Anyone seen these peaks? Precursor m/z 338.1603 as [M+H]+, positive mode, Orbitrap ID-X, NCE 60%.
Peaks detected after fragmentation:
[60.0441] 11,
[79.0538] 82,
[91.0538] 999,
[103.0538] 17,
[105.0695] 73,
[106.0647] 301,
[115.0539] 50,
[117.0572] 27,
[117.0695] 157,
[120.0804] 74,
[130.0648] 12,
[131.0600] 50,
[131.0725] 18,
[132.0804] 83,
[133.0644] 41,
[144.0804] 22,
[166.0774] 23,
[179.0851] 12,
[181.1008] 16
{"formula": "C18H19N5O2", "fragments": "117.0695 C9H9+, 106.0647 C7H8N+, 91.0538 C7H7+", "diagnostic_ions": "91.0538 = benzyl/tropylium", "smiles": "O=C(NC(CO)Cc1ccccc1)C(c1ccccc1)n1cnnn1"}
